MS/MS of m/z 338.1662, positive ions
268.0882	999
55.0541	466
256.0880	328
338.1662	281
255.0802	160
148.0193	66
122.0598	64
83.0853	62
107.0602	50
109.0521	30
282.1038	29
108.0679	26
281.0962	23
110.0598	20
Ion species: [M+H]+. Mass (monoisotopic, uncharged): 337.1590. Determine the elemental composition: C20H20FN3O. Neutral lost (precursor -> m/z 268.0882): C5H10. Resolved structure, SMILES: CC1CCCCN1c1ccc(NC(=O)c2ccc(C#N)cc2F)cc1. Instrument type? Orbitrap ID-X. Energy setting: 45% (normalized).
